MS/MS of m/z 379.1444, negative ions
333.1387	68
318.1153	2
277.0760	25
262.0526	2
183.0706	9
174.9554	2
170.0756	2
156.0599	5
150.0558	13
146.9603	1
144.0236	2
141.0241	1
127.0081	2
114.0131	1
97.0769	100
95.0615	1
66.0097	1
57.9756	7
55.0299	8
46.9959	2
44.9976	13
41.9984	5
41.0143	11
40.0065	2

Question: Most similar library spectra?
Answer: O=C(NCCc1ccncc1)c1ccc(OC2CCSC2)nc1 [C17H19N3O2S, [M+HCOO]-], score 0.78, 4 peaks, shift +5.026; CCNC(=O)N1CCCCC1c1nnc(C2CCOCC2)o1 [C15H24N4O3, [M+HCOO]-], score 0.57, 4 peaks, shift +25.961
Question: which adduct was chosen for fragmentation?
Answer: [M+HCOO]-
Question: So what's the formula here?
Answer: C16H22N4O2S
Question: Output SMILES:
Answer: CCCCn1c(CNC(=O)c2ccc(OC)cc2)nnc1SC
Question: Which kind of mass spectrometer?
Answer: Orbitrap ID-X, MSn scans merged into one pseudo-MS2
Question: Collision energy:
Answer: merged NCE 15/20/40/60
